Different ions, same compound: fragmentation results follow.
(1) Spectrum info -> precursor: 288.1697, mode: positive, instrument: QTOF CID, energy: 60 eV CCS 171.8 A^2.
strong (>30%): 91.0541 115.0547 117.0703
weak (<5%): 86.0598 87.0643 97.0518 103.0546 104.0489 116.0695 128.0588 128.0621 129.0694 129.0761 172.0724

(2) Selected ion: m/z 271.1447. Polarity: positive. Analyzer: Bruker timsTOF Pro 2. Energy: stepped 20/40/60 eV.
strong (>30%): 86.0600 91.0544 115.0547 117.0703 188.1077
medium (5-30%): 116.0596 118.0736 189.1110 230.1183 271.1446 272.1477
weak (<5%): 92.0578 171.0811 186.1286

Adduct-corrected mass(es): 287.1624 from 288.1697 as [M+H]+, 287.1640 from 271.1447 as [M+H-NH3]+.
What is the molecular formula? C16H21N3O2. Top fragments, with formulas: from the [M+H]+ precursor, 129.0694 C10H9+; 117.0703 C9H9+; 115.0547 C9H7+; 103.0546 C8H7+; 91.0541 C7H7+. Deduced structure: o1nc(C)c(N(C)C(=O)CCC(N)c2ccccc2)c1C. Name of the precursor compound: 4-amino-N-(3,5-dimethyl-1,2-oxazol-4-yl)-N-methyl-4-phenylbutanamide.
